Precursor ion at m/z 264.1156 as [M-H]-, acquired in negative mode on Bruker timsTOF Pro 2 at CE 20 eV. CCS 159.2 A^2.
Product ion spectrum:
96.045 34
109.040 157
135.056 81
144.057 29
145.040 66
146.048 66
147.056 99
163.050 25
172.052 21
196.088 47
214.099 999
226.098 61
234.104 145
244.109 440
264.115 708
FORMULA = C13H16FN3O2
SMILES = N1(Cc2ccc(-c3ccn[nH]3)o2)CC(F)CC1CO
